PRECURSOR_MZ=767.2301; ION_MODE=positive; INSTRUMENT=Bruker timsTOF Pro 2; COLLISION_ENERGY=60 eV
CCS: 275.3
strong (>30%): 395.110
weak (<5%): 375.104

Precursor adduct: [2M+Na]+. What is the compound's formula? C19H15F3N4O. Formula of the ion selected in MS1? C38H30F6N8NaO2+.
